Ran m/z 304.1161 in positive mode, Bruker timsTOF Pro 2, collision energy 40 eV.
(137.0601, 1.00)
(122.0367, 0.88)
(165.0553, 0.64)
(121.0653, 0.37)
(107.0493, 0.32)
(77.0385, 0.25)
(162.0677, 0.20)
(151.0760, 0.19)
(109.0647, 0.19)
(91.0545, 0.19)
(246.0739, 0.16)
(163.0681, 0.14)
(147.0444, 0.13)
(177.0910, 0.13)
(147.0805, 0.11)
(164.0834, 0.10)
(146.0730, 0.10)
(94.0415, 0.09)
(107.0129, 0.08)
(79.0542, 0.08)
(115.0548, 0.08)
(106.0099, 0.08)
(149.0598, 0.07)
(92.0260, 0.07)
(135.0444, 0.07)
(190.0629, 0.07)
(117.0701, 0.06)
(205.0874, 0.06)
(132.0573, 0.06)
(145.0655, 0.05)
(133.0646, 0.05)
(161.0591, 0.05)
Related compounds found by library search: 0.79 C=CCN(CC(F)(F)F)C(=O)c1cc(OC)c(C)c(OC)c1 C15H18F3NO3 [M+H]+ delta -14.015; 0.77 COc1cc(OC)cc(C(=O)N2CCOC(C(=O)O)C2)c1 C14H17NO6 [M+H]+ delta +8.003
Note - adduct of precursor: [M+H]+
Neutral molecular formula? C14H16F3NO3
Precursor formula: C14H17F3NO3+
Putative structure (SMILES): C=CCN(CC(F)(F)F)C(=O)c1cc(OC)cc(OC)c1
